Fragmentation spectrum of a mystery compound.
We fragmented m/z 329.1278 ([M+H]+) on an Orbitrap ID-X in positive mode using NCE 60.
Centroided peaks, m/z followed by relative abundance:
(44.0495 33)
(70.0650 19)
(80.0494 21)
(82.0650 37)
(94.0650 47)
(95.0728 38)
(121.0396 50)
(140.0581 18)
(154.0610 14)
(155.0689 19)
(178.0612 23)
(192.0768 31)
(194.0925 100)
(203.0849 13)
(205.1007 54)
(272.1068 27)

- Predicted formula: C13H20N4O4S
- Tentative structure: C(C)S(=O)(=O)N1CC2CN(c3cc(=O)n(C)c(=O)[nH]3)CC2C1
